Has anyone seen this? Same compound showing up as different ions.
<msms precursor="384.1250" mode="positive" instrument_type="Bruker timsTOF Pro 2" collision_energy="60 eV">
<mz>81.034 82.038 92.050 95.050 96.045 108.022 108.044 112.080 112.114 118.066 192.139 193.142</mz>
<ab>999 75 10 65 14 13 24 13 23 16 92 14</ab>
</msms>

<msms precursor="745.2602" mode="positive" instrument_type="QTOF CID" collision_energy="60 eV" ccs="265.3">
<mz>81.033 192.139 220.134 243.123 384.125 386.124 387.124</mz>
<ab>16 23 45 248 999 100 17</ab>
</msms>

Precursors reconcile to 361.1358 from 384.1250 as [M+Na]+, 361.1355 from 745.2602 as [2M+Na]+.
Suggest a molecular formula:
C19H23NO4S
Key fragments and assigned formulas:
from the [2M+Na]+ precursor, 384.125 C19H23NNaO4S+; 220.134 C13H18NO2+
SMILES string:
O=C(c1ccc(CS(=O)(=O)c2ccccc2)o1)N1CCCCCCC1
